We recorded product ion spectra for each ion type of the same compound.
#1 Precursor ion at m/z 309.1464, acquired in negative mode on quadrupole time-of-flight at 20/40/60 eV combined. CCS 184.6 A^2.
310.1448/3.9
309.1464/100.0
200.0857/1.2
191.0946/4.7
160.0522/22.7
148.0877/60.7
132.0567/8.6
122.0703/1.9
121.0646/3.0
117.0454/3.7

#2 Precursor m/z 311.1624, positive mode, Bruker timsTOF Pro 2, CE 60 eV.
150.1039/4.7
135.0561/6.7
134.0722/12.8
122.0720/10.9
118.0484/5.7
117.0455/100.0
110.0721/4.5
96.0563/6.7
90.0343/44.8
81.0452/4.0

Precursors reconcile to 310.1537 from 309.1464 as [M-H]-; 310.1551 from 311.1624 as [M+H]+.
{"formula": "C16H18N6O", "fragments": "from the [M+H]+ precursor, 134.0722 C7H8N3+; 122.0720 C6H8N3+; 117.0455 C7H5N2+; 96.0563 C4H6N3+; 90.0343 C6H4N+", "smiles": "Cc1nc(C2CCCCN2C(=O)c2ccc(C#N)c(C)n2)n[nH]1"}
